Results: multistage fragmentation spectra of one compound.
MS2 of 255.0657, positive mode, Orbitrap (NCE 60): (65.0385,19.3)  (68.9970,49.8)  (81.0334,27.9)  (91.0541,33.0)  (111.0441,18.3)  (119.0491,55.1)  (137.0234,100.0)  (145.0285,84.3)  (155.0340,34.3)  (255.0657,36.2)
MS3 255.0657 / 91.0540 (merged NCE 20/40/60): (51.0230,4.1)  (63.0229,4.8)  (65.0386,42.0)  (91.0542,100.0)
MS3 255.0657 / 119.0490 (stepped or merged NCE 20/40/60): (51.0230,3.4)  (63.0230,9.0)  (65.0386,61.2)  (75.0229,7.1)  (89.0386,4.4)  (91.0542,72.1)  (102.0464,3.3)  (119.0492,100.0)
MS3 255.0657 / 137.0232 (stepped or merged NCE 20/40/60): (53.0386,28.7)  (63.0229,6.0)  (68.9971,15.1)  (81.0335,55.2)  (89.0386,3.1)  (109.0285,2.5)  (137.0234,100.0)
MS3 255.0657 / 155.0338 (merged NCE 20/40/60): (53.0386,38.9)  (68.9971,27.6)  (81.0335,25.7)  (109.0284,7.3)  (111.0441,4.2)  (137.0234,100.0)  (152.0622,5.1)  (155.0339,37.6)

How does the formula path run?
C15H11O4+, minus C7H4O3 gives C8H7O+
Which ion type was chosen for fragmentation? [M+H]+
Candidate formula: C15H10O4
Resolved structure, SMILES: Oc1ccc(-c2cc(=O)c3ccc(O)cc3o2)cc1
Known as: 7,4'-Dihydroxyflavone
Which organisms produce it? Glycyrrhiza inflata, Vicia faba, Glycyrrhiza yunnanensis, Glycyrrhiza pallidiflora and others
